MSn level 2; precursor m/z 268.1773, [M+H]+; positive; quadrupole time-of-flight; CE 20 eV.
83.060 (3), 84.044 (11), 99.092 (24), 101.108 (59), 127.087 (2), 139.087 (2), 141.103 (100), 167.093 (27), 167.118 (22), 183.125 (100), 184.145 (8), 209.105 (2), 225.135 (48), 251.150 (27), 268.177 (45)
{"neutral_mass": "267.1695", "formula": "C12H21N5O2", "fragments": "183.125 C8H15N4O+, 141.103 C7H13N2O+, 101.108 C5H13N2+", "smiles": "Cc1nc(CN2CCN(C(=O)CC(C)N)CC2)no1"}
